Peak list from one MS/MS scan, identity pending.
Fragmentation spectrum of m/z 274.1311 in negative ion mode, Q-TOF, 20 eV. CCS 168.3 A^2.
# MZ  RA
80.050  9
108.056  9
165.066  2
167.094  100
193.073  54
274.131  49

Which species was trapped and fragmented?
[M-H]-
Neutral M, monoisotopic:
275.1382
What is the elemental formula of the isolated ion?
C13H16N5O2-
Annotate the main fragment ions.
193.073 C8H9N4O2-, 167.094 C7H11N4O-, 108.056 C5H6N3-, 80.050 C5H6N-
Determine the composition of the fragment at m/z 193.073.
C8H9N4O2-
Single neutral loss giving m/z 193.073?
C5H7N
Candidate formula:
C13H17N5O2
Equivalents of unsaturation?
8
Structural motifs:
amide
Which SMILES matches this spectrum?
Cc1[nH]ccc1C(=O)NCC1CCC(c2ncn[nH]2)O1
State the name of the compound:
2-methyl-N-{[(2R,5S)-5-(1H-1,2,4-triazol-5-yl)oxolan-2-yl]methyl}-1H-pyrrole-3-carboxamide
